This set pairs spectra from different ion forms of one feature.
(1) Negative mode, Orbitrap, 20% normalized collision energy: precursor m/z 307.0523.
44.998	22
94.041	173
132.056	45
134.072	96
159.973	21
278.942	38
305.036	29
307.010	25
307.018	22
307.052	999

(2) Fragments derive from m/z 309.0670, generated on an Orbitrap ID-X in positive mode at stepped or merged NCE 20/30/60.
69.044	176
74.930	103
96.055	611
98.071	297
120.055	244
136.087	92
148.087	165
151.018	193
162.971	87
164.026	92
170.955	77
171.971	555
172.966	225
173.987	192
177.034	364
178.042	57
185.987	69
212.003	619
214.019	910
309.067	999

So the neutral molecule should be 308.0596 from 307.0523 as [M-H]-, 308.0597 from 309.0670 as [M+H]+.
Give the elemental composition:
C14H14Cl2N4
Which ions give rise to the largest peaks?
from the [M-H]- precursor, 134.072 C7H8N3-, 132.056 C7H6N3-, 94.041 C4H4N3-
SMILES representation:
n1ccncc1NC1CCN(c2ccc(Cl)c(Cl)c2)C1
